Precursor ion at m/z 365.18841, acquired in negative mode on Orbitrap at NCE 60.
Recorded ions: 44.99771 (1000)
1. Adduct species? [M+HCOO]-
2. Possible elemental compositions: C18H25FN2O2 (+0.6 ppm), C20H29ClO (-1.5 ppm), C8H23F3N8O2 (+1.9 ppm), C13H26ClFN6 (+3.3 ppm), C13H25F5N2O (+4.7 ppm); 10 CHNOPSFCl formulas within 5 ppm
3. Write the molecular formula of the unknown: C18H25FN2O2
4. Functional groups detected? urea; benzene ring; aryl fluoride
5. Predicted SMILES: c1cc(C2(CNC(=O)NC3CCOC(C)(C)C3)CC2)ccc1F
